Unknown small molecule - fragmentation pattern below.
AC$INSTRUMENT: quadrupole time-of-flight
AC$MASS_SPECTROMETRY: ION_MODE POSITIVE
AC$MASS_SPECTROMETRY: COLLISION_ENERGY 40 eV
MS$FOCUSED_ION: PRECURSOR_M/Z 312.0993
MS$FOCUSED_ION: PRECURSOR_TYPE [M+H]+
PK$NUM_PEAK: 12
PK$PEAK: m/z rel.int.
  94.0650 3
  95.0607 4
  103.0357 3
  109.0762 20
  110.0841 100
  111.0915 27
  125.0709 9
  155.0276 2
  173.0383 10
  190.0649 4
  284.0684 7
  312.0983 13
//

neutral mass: 311.0915
precursor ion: C11H17F3N3O2S+
fragments: 284.0684 C9H13F3N3O2S+, 190.0649 C6H12N3O2S+, 173.0383 C6H9N2O2S+, 111.0915 C6H11N2+, 110.0841 C6H10N2+, 109.0762 C6H9N2+, 95.0607 C5H7N2+
neutral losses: C2H4 (ethylene) to 284.0684
formula: C11H16F3N3O2S
rdbe: 4
groups: sulfonamide; pyrazole; trifluoromethyl
smiles: Cc1nn(C)c(C)c1S(=O)(=O)NC1(C(F)(F)F)CCC1
name: 1,3,5-trimethyl-N-[1-(trifluoromethyl)cyclobutyl]-1H-pyrazole-4-sulfonamide
